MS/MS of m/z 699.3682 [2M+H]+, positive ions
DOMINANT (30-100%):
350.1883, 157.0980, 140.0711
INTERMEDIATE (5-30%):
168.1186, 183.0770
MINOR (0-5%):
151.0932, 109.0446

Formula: C18H24FN3O3
Fragments: 183.0770 C8H11N2O3+; 168.1186 C10H15FN+; 157.0980 C7H13N2O2+; 140.0711 C7H10NO2+
Diagnostic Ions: 109.0446 = fluorobenzyl
Rdbe: 8
Smiles: CC(C)(CNC(=O)NCCCN1C(=O)CCC1=O)c1ccccc1F
Instrument: Bruker timsTOF Pro 2
Collision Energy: stepped 20/40/60 eV
Ccs: 269.3
